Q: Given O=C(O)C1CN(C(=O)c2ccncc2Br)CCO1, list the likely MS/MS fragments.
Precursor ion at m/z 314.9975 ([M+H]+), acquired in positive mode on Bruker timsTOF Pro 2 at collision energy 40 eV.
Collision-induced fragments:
Product m/z|Relative intensity|Ion
79.042|36|C5H5N+
86.061|22|C4H8NO+
155.945|44|C5H3BrN+
156.953|202|C5H4BrN+
157.961|1000|C5H5BrN+
161.072|57|C9H9N2O+
170.969|27|
171.976|32|
179.082|65|C9H11N2O2+
182.956|68|C6H4BrN2+
183.940|150|C6H3BrNO+
185.956|51|C6H5BrNO+
185.980|24|C6H7BrN2+
187.972|253|
189.067|23|C10H9N2O2+
230.006|61|C8H11BrN2O+
259.008|31|C9H12BrN2O2+
287.003|316|C10H12BrN2O3+
314.998|208|C11H12BrN2O4+
Collision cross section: 158.7
